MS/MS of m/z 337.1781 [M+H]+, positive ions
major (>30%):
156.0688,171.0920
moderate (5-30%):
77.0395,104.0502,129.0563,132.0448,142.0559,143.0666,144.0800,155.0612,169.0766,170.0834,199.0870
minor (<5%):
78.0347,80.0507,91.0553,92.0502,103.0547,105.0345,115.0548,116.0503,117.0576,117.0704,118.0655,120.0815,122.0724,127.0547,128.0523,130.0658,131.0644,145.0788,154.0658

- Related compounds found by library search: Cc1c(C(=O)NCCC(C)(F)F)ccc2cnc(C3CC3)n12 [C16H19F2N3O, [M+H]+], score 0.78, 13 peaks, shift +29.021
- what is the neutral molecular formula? C18H20N6O
- Annotated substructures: amide, pyridine, imidazole
- Which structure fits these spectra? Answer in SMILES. Cc1c(C(=O)NC2(c3nnc[nH]3)CCC2)ccc2cnc(C3CC3)n12
- Instrument: Bruker timsTOF Pro 2
- CE: 60 eV
- CCS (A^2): 187.1
